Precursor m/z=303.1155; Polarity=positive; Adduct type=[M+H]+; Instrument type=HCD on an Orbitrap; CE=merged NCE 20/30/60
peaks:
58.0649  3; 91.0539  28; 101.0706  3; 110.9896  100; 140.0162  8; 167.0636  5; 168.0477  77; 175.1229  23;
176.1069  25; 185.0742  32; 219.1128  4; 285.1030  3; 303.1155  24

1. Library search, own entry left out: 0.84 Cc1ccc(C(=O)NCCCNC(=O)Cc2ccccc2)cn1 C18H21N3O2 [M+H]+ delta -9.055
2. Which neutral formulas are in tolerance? C14H20FO4P (-0.3 ppm), C15H20ClFO3 (-0.9 ppm), C16H18N2O2S (-2.2 ppm), C7H20FN6O2PS (-2.6 ppm); 24 CHNOPSFCl formulas within 5 ppm
3. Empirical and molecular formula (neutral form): C16H18N2O2S
4. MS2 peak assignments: 185.0742 C8H13N2OS+; 168.0477 C8H10NOS+; 110.9896 C5H3OS+
5. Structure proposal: O=C(Cc1ccccc1)NCCCNC(=O)c1cccs1
6. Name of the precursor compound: N-{3-[(phenylacetyl)amino]propyl}thiophene-2-carboxamide
